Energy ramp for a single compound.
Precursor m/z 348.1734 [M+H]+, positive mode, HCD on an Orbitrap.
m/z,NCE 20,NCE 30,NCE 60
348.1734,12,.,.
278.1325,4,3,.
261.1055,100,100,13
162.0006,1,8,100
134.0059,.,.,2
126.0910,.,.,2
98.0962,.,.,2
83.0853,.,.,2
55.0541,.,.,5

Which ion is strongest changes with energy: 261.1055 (C14H17N2OS+) at the low end, 162.0006 (C8H4NOS+) at the high end.
State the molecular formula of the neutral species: C18H25N3O2S. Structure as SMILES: C1CCCCCN1C(=O)c1ccc(NC(=S)NC(=O)C(C)C)cc1.
